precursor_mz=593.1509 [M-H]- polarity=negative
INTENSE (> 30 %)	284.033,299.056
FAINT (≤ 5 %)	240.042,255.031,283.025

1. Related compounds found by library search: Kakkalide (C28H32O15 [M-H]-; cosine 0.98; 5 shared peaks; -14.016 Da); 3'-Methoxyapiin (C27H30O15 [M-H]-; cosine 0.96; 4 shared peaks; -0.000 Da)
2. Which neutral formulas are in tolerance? C27H30O15 (-0.5 ppm), C35H31ClN2OS2 (+2.6 ppm), C31H27N6O3PS (-3.6 ppm); 453 CHNOPSFCl formulas within 5 ppm
3. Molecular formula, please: C27H30O15
4. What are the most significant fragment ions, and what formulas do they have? 299.056 C16H11O6-; 284.033 C15H8O6-; 283.025 C15H7O6-; 240.042 C14H8O4-
5. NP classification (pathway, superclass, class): Shikimates and Phenylpropanoids > Isoflavonoids > Isoflavones
6. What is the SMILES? o1cc(-c2ccc(O)cc2)c(=O)c2c(O)c(OC)c(OC3OC(COC4OCC(O)C(O)C4O)C(O)C(O)C3O)cc12
7. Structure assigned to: Tectorigenin 7-O-xylosylglucoside
8. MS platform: Orbitrap ID-X
9. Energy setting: NCE 15/20/60 merged
